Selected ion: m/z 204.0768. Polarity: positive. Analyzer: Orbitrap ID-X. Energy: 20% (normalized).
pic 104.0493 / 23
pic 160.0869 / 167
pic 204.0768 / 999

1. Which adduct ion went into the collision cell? [M+H]+
2. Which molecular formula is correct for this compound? C10H9N3O2
3. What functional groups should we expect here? carboxylic acid; benzene ring
4. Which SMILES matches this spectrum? Cn1cnc(-c2ccc(C(=O)O)cc2)n1
